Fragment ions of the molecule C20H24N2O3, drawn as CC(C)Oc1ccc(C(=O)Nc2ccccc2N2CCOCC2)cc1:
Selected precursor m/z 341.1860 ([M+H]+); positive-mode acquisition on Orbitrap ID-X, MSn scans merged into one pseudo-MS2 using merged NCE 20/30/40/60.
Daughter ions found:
<peaks>
'65.0384' '558'
'93.0334' '30'
'111.0439' '168'
'121.0282' '999'
'121.0393' '201'
'163.0752' '499'
'341.1860' '234'
</peaks>
